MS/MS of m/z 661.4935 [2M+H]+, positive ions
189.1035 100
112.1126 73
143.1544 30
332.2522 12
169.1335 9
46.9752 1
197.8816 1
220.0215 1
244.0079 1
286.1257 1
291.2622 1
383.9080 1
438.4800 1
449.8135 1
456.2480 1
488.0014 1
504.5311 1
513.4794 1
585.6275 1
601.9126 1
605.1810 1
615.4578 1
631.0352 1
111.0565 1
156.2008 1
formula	C19H30N4O
rdbe	7
groups	secondary amine, urea, benzene ring, piperidine
smiles	C1CN(C(=O)NCC2Cc3ccccc3CN2)CCC1CCNC
name	4-[2-(methylamino)ethyl]-N-[(1,2,3,4-tetrahydroisoquinolin-3-yl)methyl]piperidine-1-carboxamide
instrument	Bruker timsTOF Pro 2
collision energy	60 eV
ccs	268.9
